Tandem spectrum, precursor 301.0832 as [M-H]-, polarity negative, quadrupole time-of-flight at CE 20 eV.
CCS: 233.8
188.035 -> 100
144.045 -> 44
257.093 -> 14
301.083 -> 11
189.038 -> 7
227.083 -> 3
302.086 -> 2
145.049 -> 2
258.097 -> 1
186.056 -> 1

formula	C15H14N2O5
precursor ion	C15H13N2O5-
fragments	257.093 C14H13N2O3-, 227.083 C13H11N2O2-, 144.045 C9H6NO-
groups	carboxylic acid; amide; benzene ring; morpholine
smiles	O=C(O)C1COCCN1C(=O)c1coc(-c2ccccc2)n1
name	4-(2-phenyl-1,3-oxazole-4-carbonyl)morpholine-3-carboxylic acid
